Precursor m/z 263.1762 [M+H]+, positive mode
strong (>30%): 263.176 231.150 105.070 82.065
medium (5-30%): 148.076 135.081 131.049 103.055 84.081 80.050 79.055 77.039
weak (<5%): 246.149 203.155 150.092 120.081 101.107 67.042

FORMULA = C15H22N2O2
FRAGMENTS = 231.150 C14H19N2O+; 148.076 C9H10NO+; 105.070 C8H9+; 103.055 C8H7+; 84.081 C5H10N+; 82.065 C5H8N+; 79.055 C6H7+; 77.039 C6H5+
DIAGNOSTIC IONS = 84.081 = tetrahydropyridinium (piperidine type); 77.039 = phenyl
RDBE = 6
GROUPS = amide, methoxy, secondary amine, benzene ring, piperidine
NAME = 2-[3-(methoxymethyl)phenyl]-N-(piperidin-4-yl)acetamide
SMILES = COCc1cccc(CC(=O)NC2CCNCC2)c1
INSTRUMENT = Bruker timsTOF Pro 2
COLLISION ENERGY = 20/40/60 eV combined
CCS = 166.5
